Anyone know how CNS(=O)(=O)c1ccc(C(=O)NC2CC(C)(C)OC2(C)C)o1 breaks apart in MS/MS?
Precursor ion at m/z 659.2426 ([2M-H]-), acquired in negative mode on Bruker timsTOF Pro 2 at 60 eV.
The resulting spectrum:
major [30-100%]: 329.118 [C14H21N2O5S-], 160.007 [C5H6NO3S-], 96.045 [C5H6NO-]. moderate [5-30%]: 93.996 [CH4NO2S-], 236.129 [C13H18NO3-], 112.040 [C5H6NO2-], 132.012 [C4H6NO2S-]. minor [0-5%]: 234.113 [C13H16NO3-], 265.156.
